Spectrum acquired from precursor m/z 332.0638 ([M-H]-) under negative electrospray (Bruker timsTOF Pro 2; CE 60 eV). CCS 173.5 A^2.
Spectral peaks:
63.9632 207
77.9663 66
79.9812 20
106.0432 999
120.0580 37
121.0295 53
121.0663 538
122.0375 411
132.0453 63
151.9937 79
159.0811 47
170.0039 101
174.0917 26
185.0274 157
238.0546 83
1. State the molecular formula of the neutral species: C13H19NO5S2
2. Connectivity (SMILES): COc1ccc(S(=O)(=O)NC2CS(=O)(=O)C2(C)C)c(C)c1
